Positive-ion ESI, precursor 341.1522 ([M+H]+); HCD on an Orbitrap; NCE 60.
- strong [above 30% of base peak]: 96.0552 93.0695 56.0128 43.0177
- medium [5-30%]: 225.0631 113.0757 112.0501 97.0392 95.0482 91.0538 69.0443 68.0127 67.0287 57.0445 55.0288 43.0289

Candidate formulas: C13H22F2N2O6 (+1.0 ppm), C11H22ClF5N4 (-1.2 ppm), C14H26F2N2OS2 (-1.6 ppm), C14H18F2N6O2 (-3.0 ppm), C20H16N6 (+3.8 ppm); 32 CHNOPSFCl formulas within 5 ppm
Proposed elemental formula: C14H18F2N6O2
Major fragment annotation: 93.0695 C7H9+, 56.0128 C2H2NO+, 43.0177 C2H3O+
Assign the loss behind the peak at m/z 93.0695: C7H10F2N6O2
Annotated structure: Cc1nc(Cn2cc(C(=O)NCC3CCC(F)(F)CC3)nn2)no1
